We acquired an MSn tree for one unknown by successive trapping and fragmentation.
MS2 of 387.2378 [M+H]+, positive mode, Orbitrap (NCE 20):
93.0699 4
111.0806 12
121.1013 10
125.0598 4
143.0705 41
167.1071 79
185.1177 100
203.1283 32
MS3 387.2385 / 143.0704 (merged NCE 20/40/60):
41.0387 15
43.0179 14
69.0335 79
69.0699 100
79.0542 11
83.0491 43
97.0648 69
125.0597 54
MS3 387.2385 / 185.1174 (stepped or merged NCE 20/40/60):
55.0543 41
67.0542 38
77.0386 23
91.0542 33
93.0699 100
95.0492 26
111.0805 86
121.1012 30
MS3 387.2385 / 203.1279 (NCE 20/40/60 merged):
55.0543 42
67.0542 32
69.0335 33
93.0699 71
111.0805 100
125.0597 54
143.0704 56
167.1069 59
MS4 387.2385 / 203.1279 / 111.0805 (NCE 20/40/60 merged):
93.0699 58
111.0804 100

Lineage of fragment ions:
C20H35O7+, minus C13H24O4 gives C7H11O3+
C20H35O7+, minus C10H18O4 gives C10H17O3+
C20H35O7+, minus C10H16O3 gives C10H19O4+, minus C3H8O3 gives C7H11O+
1. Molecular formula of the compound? C20H34O7
2. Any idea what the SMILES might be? CC(O)CC1CCC(C(C)C(=O)OC(C)CC2CCC(C(C)C(=O)O)O2)O1
3. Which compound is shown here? 2-[5-[2-[2-[5-(2-hydroxypropyl)oxolan-2-yl]propanoyloxy]propyl]oxolan-2-yl]propanoic acid
